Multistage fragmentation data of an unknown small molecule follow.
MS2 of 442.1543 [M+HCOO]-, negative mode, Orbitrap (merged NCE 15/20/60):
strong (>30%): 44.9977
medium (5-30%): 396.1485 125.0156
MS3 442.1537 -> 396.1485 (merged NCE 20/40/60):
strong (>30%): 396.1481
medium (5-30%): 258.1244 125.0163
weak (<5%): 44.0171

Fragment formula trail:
C23H25ClN3O4- -(CH2O2)-> C22H23ClN3O2-
Q: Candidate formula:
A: C22H24ClN3O2
Q: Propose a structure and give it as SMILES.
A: CN1C(=O)C2CCCCN2c2ccc(C(=O)NCCc3ccc(Cl)cc3)cc21
Q: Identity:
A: N-[2-(4-CHLOROPHENYL)ETHYL]-5-METHYL-6-OXO-5H,6H,6AH,7H,8H,9H,10H-PYRIDO[1,2-A]QUINOXALINE-3-CARBOXAMIDE
